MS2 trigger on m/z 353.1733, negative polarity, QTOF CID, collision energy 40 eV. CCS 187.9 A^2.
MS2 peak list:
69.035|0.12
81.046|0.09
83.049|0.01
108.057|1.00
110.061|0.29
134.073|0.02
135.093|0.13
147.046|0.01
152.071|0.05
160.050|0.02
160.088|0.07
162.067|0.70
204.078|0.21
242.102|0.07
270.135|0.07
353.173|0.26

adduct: [M-H]-
formula: C18H22N6O2
smiles: C(=O)(Nc1cnc(C)nc1)C1CCC(=O)N(C2CC2)C1c1nccn1C
